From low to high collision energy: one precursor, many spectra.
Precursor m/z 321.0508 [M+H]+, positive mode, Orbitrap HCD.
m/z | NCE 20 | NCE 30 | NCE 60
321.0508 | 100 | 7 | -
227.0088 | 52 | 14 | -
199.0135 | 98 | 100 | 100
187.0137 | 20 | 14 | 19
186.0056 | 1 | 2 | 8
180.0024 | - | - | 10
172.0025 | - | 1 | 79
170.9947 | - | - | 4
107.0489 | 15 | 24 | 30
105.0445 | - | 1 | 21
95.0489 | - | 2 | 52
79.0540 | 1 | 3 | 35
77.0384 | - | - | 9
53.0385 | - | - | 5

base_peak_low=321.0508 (C15H11F2N2O2S+); base_peak_high=199.0135 (C8H5F2N2S+)
1. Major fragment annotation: 227.0088 C9H5F2N2OS+; 199.0135 C8H5F2N2S+; 187.0137 C7H5F2N2S+; 172.0025 C7H4F2NS+; 107.0489 C7H7O+; 95.0489 C6H7O+; 79.0540 C6H7+
2. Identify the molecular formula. C15H10F2N2O2S
3. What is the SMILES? O=C(COc1ccccc1)Nc1nc2c(F)cc(F)cc2s1
